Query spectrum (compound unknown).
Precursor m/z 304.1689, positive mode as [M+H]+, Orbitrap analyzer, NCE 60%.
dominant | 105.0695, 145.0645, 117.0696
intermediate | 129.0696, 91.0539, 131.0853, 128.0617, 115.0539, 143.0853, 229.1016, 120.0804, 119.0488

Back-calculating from [M+H]+, 304.1689 - 1.0073 yields a neutral mass of 303.1616 Da.
The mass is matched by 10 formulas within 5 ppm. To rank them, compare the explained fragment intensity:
C21H21NO -2.3 ppm, 100%
C14H18FN7 +2.8 ppm, 83%
C11H19F2N7O -1.0 ppm, 69%
With C21H21NO, the peak at m/z 145.0645 becomes C10H9O+; with C14H18FN7 it stays unassigned.
Assigned: C21H21NO; ppm error -2.3; rings + double bonds 12.
MS2 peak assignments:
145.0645 C10H9O+, loss of C11H13N
131.0853 C10H11+, loss of C11H11NO
129.0696 C10H9+, loss of C11H13NO
117.0696 C9H9+, loss of C12H13NO
91.0539 C7H7+, loss of C14H15NO; benzyl/tropylium
Taken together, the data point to Ubiquitin Isopeptidase Inhibitor II, F6 (C21H21NO; Cc1ccc(C=C2CNCC(=Cc3ccc(C)cc3)C2=O)cc1).
